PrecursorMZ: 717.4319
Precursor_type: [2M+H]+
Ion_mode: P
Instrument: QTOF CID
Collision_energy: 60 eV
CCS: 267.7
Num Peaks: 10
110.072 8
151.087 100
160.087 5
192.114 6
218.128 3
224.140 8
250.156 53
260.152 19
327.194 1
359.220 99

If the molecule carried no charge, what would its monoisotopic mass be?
358.2117
What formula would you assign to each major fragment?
250.156 C13H20N3O2+, 224.140 C11H18N3O2+, 192.114 C10H14N3O+, 151.087 C8H11N2O+, 110.072 C5H8N3+
Q: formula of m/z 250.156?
C13H20N3O2+
Empirical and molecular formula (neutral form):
C18H26N6O2
Structure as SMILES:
COC1CC(c2nnc3n2CCC3)N(C(=O)c2cc(C(C)C)n(C)n2)C1
